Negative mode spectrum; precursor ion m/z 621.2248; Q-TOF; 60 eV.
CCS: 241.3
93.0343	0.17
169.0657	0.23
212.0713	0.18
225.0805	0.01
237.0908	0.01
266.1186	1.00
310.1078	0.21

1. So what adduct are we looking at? [2M-H]-
2. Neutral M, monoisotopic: 311.1158
3. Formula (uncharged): C18H17NO4
4. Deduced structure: O=C(O)C1CCN(C(=O)c2cccc(Oc3ccccc3)c2)C1
5. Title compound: 1-(3-phenoxybenzoyl)pyrrolidine-3-carboxylic acid
